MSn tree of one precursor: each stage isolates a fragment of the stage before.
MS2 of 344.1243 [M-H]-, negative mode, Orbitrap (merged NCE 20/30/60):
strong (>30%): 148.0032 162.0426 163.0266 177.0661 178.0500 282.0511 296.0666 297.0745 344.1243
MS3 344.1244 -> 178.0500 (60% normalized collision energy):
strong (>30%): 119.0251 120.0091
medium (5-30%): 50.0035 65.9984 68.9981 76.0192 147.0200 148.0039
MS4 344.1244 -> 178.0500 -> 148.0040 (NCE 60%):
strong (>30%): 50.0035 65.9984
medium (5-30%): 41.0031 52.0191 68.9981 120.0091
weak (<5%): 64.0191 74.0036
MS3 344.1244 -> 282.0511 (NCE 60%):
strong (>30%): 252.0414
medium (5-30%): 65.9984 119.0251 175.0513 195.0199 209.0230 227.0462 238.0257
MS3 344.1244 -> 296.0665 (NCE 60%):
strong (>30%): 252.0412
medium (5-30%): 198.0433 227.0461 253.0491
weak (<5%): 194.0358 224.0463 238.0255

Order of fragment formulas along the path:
C17H18N3O5- -(C8H10N2O2)-> C9H8NO3- -(C2H6)-> C7H2NO3-
C17H18N3O5- -(C2H8O)-> C15H10N3O4-
formula: C17H19N3O5
smiles: COc1cc(OC)c(OC)cc1C=NNC(=O)c1ccc(=O)n(C)c1
